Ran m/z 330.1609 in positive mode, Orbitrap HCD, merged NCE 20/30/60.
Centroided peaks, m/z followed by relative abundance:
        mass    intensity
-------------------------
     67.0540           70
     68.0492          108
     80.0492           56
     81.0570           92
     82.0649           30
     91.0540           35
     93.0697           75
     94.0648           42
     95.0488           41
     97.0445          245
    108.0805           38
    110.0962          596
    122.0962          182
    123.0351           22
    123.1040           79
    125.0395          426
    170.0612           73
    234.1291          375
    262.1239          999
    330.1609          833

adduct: [M+H]+
precursor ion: C18H21FN3O2+
formula: C18H20FN3O2
smiles: n1(C2CC3CCC(C2)N3C(=O)COc2ccccc2F)cccn1
